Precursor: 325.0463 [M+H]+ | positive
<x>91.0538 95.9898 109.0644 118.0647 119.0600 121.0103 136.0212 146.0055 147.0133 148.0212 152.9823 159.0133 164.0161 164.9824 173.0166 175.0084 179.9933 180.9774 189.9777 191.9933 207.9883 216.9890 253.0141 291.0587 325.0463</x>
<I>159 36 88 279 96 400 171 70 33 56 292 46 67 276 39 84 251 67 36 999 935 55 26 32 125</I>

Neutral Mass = 324.0391
Formula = C17H12N2OS2
Fragments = 216.9890 C10H5N2S2+, 91.0538 C7H7+
Groups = benzene ring, thiophene, pyrimidine
Smiles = Cc1ccc(-n2cnc3scc(-c4cccs4)c3c2=O)cc1
Instrument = Orbitrap ID-X
Collision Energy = NCE 60
